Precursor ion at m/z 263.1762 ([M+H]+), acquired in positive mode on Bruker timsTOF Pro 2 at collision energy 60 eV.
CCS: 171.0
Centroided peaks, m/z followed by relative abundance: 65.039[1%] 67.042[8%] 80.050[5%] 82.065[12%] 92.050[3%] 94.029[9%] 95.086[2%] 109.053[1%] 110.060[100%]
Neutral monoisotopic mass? 262.1681
What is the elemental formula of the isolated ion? C15H23N2O2+
Exercise: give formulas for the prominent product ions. 110.060 C6H8NO+; 94.029 C5H4NO+; 92.050 C6H6N+; 82.065 C5H8N+; 80.050 C5H6N+; 67.042 C4H5N+
Label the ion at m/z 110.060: C6H8NO+
Neutral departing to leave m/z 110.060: C9H15NO
Empirical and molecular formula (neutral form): C15H22N2O2
double_bond_equivalents: 6
Structural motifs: amide; pyridine
Enter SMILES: Cc1ccc(OCC(=O)NC2CCC(C)CC2)cn1
